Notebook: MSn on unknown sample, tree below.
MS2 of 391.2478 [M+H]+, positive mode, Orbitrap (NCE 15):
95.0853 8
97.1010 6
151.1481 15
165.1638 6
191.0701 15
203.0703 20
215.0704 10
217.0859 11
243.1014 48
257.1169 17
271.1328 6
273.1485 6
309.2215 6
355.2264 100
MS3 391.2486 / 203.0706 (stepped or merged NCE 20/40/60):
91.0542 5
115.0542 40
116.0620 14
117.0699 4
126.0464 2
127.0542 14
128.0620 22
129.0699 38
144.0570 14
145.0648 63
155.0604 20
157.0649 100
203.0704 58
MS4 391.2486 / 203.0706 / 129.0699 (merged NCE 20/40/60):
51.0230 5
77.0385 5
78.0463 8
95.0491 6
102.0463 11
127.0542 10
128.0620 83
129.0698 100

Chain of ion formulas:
C23H35O5+, minus C11H24O2 gives C12H11O3+, minus C2H2O3 gives C10H9+
1. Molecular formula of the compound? C23H34O5
2. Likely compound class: Benzene and substituted derivatives / Phenoxyacetic acid derivatives
3. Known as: Treprostinil
4. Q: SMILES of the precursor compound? CCCCCC(O)CCC1C(O)CC2Cc3c(cccc3OCC(=O)O)CC21
